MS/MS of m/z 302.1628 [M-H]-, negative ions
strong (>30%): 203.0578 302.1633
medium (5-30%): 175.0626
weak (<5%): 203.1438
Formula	C15H21N5O2
Smiles	CCN(C(=O)CCc1nc2c(cnn2C)c(=O)[nH]1)C1CCC1
Instrument	Bruker timsTOF Pro 2
Collision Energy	20 eV
Ccs	173.2
